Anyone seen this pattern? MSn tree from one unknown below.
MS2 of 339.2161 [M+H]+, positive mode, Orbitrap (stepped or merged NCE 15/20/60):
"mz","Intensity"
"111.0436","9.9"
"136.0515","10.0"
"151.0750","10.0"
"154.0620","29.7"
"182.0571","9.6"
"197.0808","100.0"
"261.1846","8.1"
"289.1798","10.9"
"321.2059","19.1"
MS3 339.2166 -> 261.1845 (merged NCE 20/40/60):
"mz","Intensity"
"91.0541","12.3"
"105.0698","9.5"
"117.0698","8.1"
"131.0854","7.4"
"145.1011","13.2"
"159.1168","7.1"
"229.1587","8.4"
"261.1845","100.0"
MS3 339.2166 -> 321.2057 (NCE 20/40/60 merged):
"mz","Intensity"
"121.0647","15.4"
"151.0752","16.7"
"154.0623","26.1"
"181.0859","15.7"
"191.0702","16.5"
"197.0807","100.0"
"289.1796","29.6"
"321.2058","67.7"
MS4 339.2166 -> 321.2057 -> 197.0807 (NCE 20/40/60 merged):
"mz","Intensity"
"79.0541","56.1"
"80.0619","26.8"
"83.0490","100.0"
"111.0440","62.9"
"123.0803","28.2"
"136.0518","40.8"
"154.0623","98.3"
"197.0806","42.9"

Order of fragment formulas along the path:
C19H31O5+ -(C2H6O3)-> C17H25O2+
C19H31O5+ -(H2O)-> C19H29O4+ -(C9H16)-> C10H13O4+
Question: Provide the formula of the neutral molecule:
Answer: C19H30O5
Question: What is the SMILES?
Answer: COC1=C(OC)C(=O)C(CCCCCCCCCCO)=C(C)C1=O
Question: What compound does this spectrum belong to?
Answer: idebenone
